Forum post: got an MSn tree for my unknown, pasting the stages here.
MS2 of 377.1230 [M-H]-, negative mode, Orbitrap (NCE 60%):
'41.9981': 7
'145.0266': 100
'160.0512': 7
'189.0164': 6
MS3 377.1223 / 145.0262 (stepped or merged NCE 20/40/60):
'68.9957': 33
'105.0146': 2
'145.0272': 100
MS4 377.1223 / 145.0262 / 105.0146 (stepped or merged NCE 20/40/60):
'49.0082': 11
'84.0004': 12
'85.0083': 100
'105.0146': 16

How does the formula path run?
C18H16F3N4O2-, minus C11H12N4O2 gives C7H4F3-, minus F2H2 gives C7H2F-
- Predicted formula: C18H17F3N4O2
- In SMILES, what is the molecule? CCN1CCN(c2ccc(NC(=O)c3ccc(C(F)(F)F)cc3)cn2)C1=O
